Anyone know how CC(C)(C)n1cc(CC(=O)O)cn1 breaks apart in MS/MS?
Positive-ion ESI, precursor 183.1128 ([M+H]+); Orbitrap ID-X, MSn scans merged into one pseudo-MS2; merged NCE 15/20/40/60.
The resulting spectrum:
strong (>30%): 81.0446 [C4H5N2+] 127.0500 [C5H7N2O2+]
medium (5-30%): 54.0338 55.0416 57.0697 [C4H9+] 183.1128 [C9H15N2O2+]
weak (<5%): 82.0525 [C4H6N2+]
